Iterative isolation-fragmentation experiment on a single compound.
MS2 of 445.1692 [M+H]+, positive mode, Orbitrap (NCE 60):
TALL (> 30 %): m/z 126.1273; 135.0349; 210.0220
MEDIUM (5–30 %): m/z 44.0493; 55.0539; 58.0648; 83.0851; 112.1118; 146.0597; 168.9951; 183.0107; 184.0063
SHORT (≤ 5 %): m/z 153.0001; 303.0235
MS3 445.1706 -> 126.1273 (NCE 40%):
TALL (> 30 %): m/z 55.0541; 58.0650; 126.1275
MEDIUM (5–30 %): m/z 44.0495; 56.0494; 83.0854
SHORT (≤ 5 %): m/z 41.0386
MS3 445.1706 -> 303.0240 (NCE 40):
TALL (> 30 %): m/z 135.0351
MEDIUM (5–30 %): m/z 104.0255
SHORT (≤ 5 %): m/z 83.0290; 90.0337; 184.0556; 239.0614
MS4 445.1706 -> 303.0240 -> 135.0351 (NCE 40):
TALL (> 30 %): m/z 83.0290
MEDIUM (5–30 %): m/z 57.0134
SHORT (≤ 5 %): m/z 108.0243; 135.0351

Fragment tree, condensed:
C22H26FN4O3S+ -(C14H10FN3O3S)-> C8H16N+
1. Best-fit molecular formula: C22H25FN4O3S
2. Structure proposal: CC1CCCCN1CCNS(=O)(=O)c1ccccc1-c1nc(-c2ccc(F)cc2)no1
3. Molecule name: 2-[3-(4-FLUOROPHENYL)-1,2,4-OXADIAZOL-5-YL]-N-[2-(2-METHYLPIPERIDIN-1-YL)ETHYL]BENZENE-1-SULFONAMIDE
